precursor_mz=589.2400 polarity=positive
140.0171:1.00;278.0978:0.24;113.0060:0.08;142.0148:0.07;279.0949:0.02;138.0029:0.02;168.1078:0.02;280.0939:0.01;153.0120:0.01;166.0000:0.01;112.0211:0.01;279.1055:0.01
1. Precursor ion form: [2M+H]+
2. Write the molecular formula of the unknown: C13H18N4O2S
3. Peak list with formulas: 140.0171 C6H6NOS+; 113.0060 C5H5OS+
4. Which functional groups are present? amide, thiophene
5. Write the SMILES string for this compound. CC(C)(C)Cc1nnc(NCc2cc(C(N)=O)cs2)o1
6. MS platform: Bruker timsTOF Pro 2
7. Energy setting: 60 eV
8. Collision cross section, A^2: 237.0
